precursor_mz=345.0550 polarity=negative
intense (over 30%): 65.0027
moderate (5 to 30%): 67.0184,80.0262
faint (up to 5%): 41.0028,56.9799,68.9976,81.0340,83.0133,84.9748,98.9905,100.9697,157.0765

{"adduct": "[M-H]-", "candidate_formulas": "C16H14N2O5S (-0.2 ppm), C19H10F4O2 (+1.7 ppm), C13H12F6O4 (-4.9 ppm); 66 CHNOPSFCl formulas within 5 ppm", "formula": "C16H14N2O5S", "fragments": "80.0262 C5H4O-, 67.0184 C4H3O-, 65.0027 C4HO-", "smiles": "Cc1oc(C(=O)O)cc1S(=O)(=O)N(C)c1cccc2cccnc12", "instrument": "Orbitrap ID-X", "collision_energy": "60% (normalized)"}
